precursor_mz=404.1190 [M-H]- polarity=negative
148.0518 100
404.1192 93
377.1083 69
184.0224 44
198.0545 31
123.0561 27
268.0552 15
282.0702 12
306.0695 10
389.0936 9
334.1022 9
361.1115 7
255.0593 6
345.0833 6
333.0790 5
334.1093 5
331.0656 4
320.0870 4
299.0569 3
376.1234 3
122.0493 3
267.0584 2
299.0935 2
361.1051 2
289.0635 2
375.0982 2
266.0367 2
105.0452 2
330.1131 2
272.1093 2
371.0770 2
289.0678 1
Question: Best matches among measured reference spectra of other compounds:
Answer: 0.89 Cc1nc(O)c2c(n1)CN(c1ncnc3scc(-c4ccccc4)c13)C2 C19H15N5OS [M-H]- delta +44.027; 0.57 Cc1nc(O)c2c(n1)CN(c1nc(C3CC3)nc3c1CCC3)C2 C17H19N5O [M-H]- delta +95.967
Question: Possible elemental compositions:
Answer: C21H19N5O2S (+0.8 ppm), C10H22ClF2N9O2S (-2.7 ppm), C10H21F2N7O6S (+5.1 ppm), C15H24ClN5O4S (+6.2 ppm); 152 CHNOPSFCl formulas within 10 ppm
Question: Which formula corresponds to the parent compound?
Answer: C21H19N5O2S
Question: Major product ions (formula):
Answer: 377.1083 C20H17N4O2S-, 282.0702 C15H12N3OS-, 268.0552 C14H10N3OS-, 148.0518 C7H6N3O-, 123.0561 C6H7N2O-
Question: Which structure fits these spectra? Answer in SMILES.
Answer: COCc1nc(N2Cc3nc(C)nc(O)c3C2)c2c(-c3ccccc3)csc2n1
Question: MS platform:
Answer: Bruker timsTOF Pro 2
Question: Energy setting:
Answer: 40 eV
Question: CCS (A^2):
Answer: 202.9
